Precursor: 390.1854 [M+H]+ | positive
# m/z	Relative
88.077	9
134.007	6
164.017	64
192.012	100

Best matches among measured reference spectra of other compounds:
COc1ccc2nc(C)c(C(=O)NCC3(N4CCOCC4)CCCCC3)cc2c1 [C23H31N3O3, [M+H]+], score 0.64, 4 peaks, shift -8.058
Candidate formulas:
C28H23NO (+0.4 ppm), C20H27N3O3S (+2.1 ppm), C16H29ClN5O2P (+8.7 ppm); 88 CHNOPSFCl formulas within 10 ppm
Predicted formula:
C20H27N3O3S
Give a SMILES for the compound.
O=C(Cn1ccc2sccc2c1=O)NCC1(N2CCOCC2)CCCCC1
Chemical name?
N-{[1-(morpholin-4-yl)cyclohexyl]methyl}-2-{4-oxo-4H,5H-thieno[3,2-c]pyridin-5-yl}acetamide
Instrument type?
Bruker timsTOF Pro 2
Collision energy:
40 eV
CCS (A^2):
184.6
